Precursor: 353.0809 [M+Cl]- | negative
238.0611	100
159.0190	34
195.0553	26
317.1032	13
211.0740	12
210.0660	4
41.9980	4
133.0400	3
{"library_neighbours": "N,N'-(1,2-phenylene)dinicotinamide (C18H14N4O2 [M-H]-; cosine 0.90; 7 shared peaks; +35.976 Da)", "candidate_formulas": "C14H19FO7 (+0.1 ppm), C18H14N4O2 (-0.6 ppm), C17H18O6 (+3.6 ppm); 32 CHNOPSFCl formulas within 5 ppm", "formula": "C18H14N4O2", "groups": "amide; benzene ring; pyridine", "smiles": "O=C(Nc1ccccc1NC(=O)c1ccncc1)c1ccncc1", "name": "N,N'-(1,2-Phenylene)diisonicotinamide", "instrument": "Orbitrap ID-X", "collision_energy": "NCE 60"}
